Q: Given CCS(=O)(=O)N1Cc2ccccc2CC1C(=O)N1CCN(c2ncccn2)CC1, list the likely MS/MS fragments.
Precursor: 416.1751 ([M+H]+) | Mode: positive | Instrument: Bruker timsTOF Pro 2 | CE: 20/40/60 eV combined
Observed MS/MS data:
103.055	2	C8H7+
105.070	2	C8H9+
117.058	2	C8H7N+
122.072	8	C6H8N3+
130.066	100	C9H8N+
132.081	37	C9H10N+
158.097	5	C11H12N+
165.114	11	C8H13N4+
193.109	4	C9H13N4O+
224.075	52	C11H14NO2S+
226.072	4
285.102	4
416.176	65	C20H26N5O3S+
